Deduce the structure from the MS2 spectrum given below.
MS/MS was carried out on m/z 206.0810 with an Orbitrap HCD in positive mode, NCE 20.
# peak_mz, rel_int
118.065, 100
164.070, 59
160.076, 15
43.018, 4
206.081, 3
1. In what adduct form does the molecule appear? [M+H]+
2. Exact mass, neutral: 205.0739
3. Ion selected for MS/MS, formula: C11H12NO3+
4. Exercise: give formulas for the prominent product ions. 164.070 C9H10NO2+, 160.076 C10H10NO+, 118.065 C8H8N+
5. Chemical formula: C11H11NO3
6. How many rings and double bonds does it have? 7
7. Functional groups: carboxylic acid, amide, benzene ring
8. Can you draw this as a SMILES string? CC(=O)N1c2ccccc2CC1C(=O)O
